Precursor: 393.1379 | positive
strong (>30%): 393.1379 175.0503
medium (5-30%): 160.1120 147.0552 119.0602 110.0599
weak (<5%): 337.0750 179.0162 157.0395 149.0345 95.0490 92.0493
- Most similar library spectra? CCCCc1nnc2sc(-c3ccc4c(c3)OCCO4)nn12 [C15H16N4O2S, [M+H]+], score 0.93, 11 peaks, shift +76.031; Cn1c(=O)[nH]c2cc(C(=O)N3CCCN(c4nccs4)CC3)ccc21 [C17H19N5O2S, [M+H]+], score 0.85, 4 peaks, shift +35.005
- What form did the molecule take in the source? [M+H]+
- Candidate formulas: C21H20N4O2S (-0.2 ppm), C21H17F5N2 (-1.4 ppm), C18H18F2N4O4 (+2.6 ppm), C12H20N6O9 (+3.7 ppm), C14H22F5N2O3P (+4.6 ppm); 74 CHNOPSFCl formulas within 5 ppm
- Formula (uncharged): C21H20N4O2S
- Calculated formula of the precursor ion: C21H21N4O2S+
- Functional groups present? benzene ring
- Can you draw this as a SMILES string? CC(C)(C)c1ccc(-c2nnc3sc(-c4ccc5c(c4)OCCO5)nn23)cc1
- MS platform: Orbitrap ID-X
- CE: stepped or merged NCE 20/45/60
